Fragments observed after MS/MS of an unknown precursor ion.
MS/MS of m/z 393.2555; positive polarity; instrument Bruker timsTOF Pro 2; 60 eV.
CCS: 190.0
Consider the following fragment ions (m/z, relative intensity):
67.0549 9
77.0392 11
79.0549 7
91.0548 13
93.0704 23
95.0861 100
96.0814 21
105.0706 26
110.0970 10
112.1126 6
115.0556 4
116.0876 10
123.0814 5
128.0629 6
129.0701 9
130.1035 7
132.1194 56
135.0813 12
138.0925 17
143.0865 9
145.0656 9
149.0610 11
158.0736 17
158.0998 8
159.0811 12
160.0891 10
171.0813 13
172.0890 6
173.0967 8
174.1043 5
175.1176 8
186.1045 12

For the [M+H]+ case the neutral comes to 393.2555 - 1.0073 = 392.2482 Da.
Considering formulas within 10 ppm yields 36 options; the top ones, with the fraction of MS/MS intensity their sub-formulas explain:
C15H33FN8OS 0.0 ppm, 88%
C22H33FN2O3 +1.8 ppm, 97%
C15H30F2N8O2 +5.7 ppm, 87%
C17H31F3N6O -7.4 ppm, 87%
C18H29FN8O +8.6 ppm, 96%
Coverage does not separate C22H33FN2O3 from C18H29FN8O; the formula is C22H33FN2O3 (+1.8 ppm, RDBE 7).
Breaking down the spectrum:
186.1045 C13H14O+, loss of C9H20FN2O2
132.1194 C7H15FN+, loss of C15H19NO3
129.0701 C10H9+, loss of C12H25FN2O3
116.0876 C6H11FN+, loss of C16H23NO3
110.0970 C7H12N+, loss of C15H22FNO3
96.0814 C6H10N+, loss of C16H24FNO3
95.0861 C7H11+, loss of C15H23FN2O3
Annotation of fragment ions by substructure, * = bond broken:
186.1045 *CC1(c2cc(C)ccc2*)CCOCC1
132.1194 *N1CCCC(CCF)C1
110.0970 *CCC1CCCN(*)C1
96.0814 *CC1CCCN(*)C1
Taken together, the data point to COc1ccc(C)cc1C1(CNC(=O)N2CCCC(CCF)C2)CCOCC1 (C22H33FN2O3).
